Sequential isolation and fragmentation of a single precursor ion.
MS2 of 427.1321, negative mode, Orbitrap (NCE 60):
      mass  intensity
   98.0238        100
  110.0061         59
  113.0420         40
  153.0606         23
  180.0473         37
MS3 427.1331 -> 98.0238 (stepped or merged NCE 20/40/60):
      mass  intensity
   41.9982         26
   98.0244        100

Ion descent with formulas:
C22H23N2O5S- -(C18H19NO3S)-> C4H4NO2-
Adduct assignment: [M-H]-
MolecularFormula: C22H24N2O5S
Candidate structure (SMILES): CCOC(=O)c1c(CC(C)C)csc1NC(=O)c1cccc(N2C(=O)CCC2=O)c1
Give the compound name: ethyl 2-[[3-(2,5-dioxopyrrolidin-1-yl)benzoyl]amino]-4-(2-methylpropyl)thiophene-3-carboxylate
